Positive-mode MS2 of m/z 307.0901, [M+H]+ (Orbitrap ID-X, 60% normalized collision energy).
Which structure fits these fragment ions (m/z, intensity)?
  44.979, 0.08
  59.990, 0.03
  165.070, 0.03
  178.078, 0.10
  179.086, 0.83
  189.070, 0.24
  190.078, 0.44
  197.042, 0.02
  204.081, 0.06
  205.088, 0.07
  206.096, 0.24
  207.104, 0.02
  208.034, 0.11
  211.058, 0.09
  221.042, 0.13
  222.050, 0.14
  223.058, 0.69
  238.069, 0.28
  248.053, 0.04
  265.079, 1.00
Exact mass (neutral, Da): 306.0827. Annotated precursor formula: C18H15N2OS+. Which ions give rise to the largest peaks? 265.079 C16H13N2S+; 248.053 C16H10NS+. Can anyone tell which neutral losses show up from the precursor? C2H2O (ketene) to 265.079. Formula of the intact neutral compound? C18H14N2OS. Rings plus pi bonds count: 13. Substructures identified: amide; benzene ring; thiazole. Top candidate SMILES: CC(=O)Nc1nc(-c2ccc3c(c2)Cc2ccccc2-3)cs1.
